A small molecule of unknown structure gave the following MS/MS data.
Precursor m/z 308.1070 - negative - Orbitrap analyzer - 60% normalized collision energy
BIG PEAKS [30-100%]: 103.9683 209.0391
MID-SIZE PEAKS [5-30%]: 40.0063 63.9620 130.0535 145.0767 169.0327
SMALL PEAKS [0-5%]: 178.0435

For [M-H]- the neutral molecule weighs 308.1070 + 1.0073 = 309.1143.
Only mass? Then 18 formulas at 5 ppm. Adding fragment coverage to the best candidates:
C14H19N3O3S -1.4 ppm, 100%
C15H12FN7 +1.5 ppm, 69%
C8H20N7O2PS +1.9 ppm, 100%
Rather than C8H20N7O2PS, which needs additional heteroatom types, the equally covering C14H19N3O3S is selected (-1.4 ppm, RDBE 7).
Here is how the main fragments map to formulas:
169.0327 C8H9O2S-, loss of C6H9N3O
63.9620 O2S-, loss of C14H18N3O
40.0063 CN2-, loss of C13H18NO3S
Candidate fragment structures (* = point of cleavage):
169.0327 *S(=O)(=O)c1ccccc1CC
Our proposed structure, CCc1ccccc1S(=O)(=O)Nc1nnc(C(C)(C)C)o1, matches the formula C14H19N3O3S.
